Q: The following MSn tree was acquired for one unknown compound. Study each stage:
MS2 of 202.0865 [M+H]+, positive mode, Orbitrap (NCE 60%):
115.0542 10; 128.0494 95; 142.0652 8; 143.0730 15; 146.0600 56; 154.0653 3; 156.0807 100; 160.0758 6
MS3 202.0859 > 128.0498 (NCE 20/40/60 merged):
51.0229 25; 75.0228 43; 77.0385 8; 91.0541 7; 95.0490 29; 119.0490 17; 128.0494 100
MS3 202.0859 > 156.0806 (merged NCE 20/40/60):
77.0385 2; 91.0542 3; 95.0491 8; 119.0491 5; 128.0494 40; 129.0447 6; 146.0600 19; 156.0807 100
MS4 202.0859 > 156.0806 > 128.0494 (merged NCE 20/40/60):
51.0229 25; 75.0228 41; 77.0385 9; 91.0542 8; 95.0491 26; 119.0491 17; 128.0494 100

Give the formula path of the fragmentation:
C12H12NO2+ -(C3H6O2)-> C9H6N+
C12H12NO2+ -(CH2O2)-> C11H10N+ -(C2H4)-> C9H6N+
Which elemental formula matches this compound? C12H11NO2
Identify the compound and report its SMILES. C(Cc1ccc2ccccc2n1)C(=O)O
Name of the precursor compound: 2-quinolinepropanoic acid
